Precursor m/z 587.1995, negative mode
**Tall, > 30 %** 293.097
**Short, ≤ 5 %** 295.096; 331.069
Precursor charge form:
[2M-H]-
Which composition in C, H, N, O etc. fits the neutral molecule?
C14H18N2O3S
Instrument:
Bruker timsTOF Pro 2
Which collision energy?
40 eV
CCS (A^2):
230.1
